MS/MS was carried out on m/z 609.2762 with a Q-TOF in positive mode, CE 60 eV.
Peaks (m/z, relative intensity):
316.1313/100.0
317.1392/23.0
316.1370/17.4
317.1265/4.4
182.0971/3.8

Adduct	[2M+Na]+
Formula	C16H20FNO3
Fragments	182.0971 C10H13FNO+
Smiles	CC(C)(C(=O)NC1CCC(C(=O)O)C1)c1cccc(F)c1
